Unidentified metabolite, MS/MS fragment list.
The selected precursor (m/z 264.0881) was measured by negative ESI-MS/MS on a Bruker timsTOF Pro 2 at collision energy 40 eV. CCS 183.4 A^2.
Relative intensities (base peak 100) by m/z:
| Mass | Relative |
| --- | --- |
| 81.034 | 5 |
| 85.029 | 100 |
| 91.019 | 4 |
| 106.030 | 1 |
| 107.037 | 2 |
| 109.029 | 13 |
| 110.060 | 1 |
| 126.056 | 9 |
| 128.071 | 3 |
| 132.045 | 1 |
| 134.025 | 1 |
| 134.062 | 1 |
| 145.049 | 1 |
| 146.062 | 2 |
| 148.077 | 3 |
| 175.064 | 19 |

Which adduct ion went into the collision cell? [M-H]-. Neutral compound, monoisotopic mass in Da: 265.0950. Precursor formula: C13H14NO5-. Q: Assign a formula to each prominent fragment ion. 126.056 C6H8NO2-; 109.029 C6H5O2-; 85.029 C4H5O2-. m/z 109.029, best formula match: C6H5O2-. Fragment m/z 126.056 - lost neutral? C7H6O3. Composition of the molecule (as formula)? C13H15NO5. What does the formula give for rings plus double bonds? 7. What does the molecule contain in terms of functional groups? carboxylic acid, amide, morpholine, furan. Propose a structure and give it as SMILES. O=C(O)C1(C(=O)N2CCOC(c3ccco3)C2)CC1.
